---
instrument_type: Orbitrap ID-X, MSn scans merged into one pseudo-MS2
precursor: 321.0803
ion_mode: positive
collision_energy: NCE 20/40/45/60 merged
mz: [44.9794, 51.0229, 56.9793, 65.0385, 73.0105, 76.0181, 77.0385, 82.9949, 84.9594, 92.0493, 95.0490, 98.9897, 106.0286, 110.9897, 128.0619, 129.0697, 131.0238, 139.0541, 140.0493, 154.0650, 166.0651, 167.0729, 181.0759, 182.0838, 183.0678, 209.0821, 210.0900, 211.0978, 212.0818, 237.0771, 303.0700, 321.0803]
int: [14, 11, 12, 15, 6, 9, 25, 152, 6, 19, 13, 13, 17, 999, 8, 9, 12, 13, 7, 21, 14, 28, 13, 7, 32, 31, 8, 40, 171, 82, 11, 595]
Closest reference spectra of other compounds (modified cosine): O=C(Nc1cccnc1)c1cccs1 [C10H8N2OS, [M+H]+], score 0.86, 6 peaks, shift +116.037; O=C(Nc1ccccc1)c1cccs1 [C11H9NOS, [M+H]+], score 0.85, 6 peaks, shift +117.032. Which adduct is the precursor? [M+H]+. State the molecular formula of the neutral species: C17H12N4OS. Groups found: amide, benzene ring, thiophene. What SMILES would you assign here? c1csc(C(=O)Nc2ccc3nn(-c4ccccc4)nc3c2)c1.
